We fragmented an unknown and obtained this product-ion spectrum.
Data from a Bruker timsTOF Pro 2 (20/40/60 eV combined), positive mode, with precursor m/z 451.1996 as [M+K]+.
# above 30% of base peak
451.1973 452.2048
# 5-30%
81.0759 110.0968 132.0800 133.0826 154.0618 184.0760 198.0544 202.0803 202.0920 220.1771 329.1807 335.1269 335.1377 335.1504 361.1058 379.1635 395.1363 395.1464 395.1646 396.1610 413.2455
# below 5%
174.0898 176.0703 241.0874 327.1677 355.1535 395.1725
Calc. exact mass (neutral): 412.2362
Assign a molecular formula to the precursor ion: C24H32KN2O4+
Suggest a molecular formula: C24H32N2O4
Tentative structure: CC(=O)N1Cc2ccccc2CC1C(=O)N1CC2CCCC2(C(=O)OC(C)(C)C)C1
